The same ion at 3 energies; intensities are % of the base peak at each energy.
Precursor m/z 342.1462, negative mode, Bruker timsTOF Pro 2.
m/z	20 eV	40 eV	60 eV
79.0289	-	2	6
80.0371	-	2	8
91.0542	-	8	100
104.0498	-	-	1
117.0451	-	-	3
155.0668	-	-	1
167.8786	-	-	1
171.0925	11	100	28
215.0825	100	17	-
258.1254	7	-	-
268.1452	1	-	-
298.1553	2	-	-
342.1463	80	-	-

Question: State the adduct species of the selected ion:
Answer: [M-H]-
Question: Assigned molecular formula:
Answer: C18H21N3O4
Question: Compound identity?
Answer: 2-[4-(1-benzyl-5-methyl-1H-pyrazole-4-carbonyl)morpholin-2-yl]acetic acid
Question: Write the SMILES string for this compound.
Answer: Cc1c(C(=O)N2CCOC(CC(=O)O)C2)cnn1Cc1ccccc1
